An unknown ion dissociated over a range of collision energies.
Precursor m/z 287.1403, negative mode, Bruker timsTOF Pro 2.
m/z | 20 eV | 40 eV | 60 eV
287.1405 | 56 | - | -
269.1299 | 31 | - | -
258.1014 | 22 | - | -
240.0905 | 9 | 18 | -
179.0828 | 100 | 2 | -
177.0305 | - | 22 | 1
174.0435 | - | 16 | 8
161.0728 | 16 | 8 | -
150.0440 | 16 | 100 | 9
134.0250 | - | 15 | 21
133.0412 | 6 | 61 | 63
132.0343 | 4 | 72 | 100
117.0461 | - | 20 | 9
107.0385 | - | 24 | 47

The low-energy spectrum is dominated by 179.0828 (C9H11N2O2-), the high-energy spectrum by 132.0343 (C7H4N2O-).
How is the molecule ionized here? [M-H]-. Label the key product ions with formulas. 269.1299 C16H17N2O2-; 258.1014 C14H14N2O3-; 240.0905 C14H12N2O2-; 179.0828 C9H11N2O2-; 177.0305 C8H5N2O3-; 174.0435 C9H6N2O2-; 161.0728 C9H9N2O-; 150.0440 C7H6N2O2-. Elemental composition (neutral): C16H20N2O3. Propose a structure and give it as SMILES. CCOc1ccc(NC(=O)CC2C=CCC2)c(C(N)=O)c1.
